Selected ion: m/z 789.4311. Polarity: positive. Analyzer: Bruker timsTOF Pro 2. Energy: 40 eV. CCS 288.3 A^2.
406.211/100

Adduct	[2M+Na]+
Formula	C22H29N3O3
Fragments	406.211 C22H29N3NaO3+
